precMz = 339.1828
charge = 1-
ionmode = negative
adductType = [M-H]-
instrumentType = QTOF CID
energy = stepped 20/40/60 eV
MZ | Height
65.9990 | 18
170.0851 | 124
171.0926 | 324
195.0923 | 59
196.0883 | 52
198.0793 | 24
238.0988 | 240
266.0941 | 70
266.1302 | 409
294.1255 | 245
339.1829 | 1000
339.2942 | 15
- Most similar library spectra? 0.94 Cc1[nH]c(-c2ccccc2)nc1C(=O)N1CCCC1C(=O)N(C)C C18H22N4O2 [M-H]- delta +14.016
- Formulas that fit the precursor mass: C19H24N4O2 (+0.4 ppm), C12H24N10S (-1.6 ppm), C9H22F2N10O2 (+1.6 ppm), C15H32O6S (-5.5 ppm); 36 CHNOPSFCl formulas within 10 ppm
- From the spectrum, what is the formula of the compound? C19H24N4O2
- Assign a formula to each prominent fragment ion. 294.1255 C17H16N3O2-, 266.1302 C16H16N3O-, 238.0988 C14H12N3O-, 171.0926 C11H11N2-, 170.0851 C11H10N2-
- From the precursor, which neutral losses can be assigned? C2H7N (dimethylamine or ethylamine) to 294.1255
- Structure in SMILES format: Cc1cccc(-c2nc(C(=O)N3CCCC3C(=O)N(C)C)c(C)[nH]2)c1
